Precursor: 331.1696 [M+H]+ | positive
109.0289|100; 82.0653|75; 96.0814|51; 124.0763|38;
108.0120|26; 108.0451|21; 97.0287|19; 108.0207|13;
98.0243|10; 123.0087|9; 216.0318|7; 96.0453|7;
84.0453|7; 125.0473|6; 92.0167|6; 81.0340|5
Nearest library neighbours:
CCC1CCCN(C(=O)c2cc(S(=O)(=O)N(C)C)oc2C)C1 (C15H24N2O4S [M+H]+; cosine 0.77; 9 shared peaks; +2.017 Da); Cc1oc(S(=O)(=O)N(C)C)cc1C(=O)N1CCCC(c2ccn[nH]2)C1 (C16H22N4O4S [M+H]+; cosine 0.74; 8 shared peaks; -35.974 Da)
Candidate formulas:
C15H26N2O4S (+3.0 ppm), C16H19FN6O (+5.7 ppm), C14H29F2O2PS (+8.9 ppm); 47 CHNOPSFCl formulas within 10 ppm
Elemental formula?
C15H26N2O4S
Unsaturation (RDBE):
4
Structure, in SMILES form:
CCC(CC)(CC)NC(=O)c1cc(S(=O)(=O)N(C)C)oc1C
Which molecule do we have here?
5-(dimethylsulfamoyl)-N-(3-ethylpentan-3-yl)-2-methylfuran-3-carboxamide
Instrument:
Bruker timsTOF Pro 2
Which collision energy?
60 eV
Collision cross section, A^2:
184.6
